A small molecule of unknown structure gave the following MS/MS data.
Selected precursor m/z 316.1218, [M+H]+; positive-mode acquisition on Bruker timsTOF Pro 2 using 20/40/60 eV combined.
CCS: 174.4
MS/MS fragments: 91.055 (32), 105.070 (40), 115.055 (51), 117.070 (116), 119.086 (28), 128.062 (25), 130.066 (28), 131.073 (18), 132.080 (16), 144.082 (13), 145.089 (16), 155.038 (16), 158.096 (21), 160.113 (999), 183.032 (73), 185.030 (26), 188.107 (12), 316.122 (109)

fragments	183.032 C8H8ClN2O+, 160.113 C11H14N+, 117.070 C9H9+
formula	C17H18ClN3O
rdbe	10
smiles	CC(C(=O)Nc1ccc(Cl)cn1)N1CCc2ccccc2C1
name	N-(5-chloropyridin-2-yl)-2-(1,2,3,4-tetrahydroisoquinolin-2-yl)propanamide
